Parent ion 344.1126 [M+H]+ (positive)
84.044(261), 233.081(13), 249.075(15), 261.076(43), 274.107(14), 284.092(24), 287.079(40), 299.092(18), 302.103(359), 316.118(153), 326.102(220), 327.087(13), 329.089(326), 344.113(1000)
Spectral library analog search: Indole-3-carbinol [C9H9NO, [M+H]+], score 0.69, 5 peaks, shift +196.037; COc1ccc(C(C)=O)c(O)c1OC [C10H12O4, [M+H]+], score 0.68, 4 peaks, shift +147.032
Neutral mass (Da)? 343.1056
Candidate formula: C18H17NO6
Precursor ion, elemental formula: C18H18NO6+
Fragment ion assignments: 329.089 C17H15NO6+, 326.102 C18H16NO5+, 316.118 C17H18NO5+, 302.103 C16H16NO5+, 84.044 C4H6NO+
Determine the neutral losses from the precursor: CH3 (a methyl radical) to 329.089; H2O (water) to 326.102; CO (carbon monoxide) to 316.118
To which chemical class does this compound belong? Benzenoids > Benzene and substituted derivatives
Classify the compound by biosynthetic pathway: Polyketides > Aromatic polyketides > Usnic acid and derivatives
Functional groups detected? ketone; phenol; benzene ring
Identify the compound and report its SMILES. CC(=O)c1c(O)c(C)c(O)c2c1OC1=CC(=O)C(=C(C)N)C(=O)C12C
Name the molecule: Usenamine A
MS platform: Orbitrap ID-X
CE: NCE 20%
